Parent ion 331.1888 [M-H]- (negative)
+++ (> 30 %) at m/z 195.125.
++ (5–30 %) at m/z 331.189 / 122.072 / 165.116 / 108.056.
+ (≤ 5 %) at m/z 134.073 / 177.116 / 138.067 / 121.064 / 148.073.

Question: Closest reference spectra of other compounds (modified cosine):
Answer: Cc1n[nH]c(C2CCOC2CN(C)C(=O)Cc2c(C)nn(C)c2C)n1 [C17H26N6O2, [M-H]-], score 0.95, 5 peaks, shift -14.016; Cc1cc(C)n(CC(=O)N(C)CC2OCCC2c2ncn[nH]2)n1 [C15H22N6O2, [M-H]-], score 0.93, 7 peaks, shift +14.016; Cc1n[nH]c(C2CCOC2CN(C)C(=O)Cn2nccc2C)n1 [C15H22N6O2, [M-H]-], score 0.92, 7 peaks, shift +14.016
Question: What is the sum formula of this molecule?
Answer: C16H24N6O2
Question: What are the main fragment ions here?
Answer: 195.125 C9H15N4O-; 165.116 C8H13N4-; 122.072 C6H8N3-
Question: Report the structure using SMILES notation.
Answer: Cc1n[nH]c(C2CCOC2CN(C)C(=O)Cc2cn(C)nc2C)n1
Question: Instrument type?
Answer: Bruker timsTOF Pro 2
Question: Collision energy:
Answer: 20/40/60 eV combined
Question: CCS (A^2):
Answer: 187.6
